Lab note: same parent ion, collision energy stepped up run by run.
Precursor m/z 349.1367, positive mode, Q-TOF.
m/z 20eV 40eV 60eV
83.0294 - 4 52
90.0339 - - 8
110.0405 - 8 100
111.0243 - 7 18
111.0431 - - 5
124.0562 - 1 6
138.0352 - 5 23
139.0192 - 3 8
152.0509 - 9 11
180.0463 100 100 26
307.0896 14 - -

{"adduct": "[M+H]+", "fragments": "307.0896 C15H13F2N2O3+; 152.0509 C8H7FNO+; 138.0352 C7H5FNO+; 111.0243 C6H4FO+; 110.0405 C6H5FN+; 83.0294 C5H4F+", "formula": "C18H18F2N2O3", "smiles": "CC(=O)Nc1ccc(F)c(C(=O)Nc2cc(F)ccc2OC(C)C)c1", "name": "5-acetamido-2-fluoro-N-[5-fluoro-2-(propan-2-yloxy)phenyl]benzamide"}
